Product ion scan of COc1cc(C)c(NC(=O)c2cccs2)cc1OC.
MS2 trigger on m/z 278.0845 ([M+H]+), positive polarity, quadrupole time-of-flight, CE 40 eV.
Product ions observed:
m/z	RelativeIntensity [%]
82.995	4
110.990	100
122.061	8
162.056	2
166.087	11
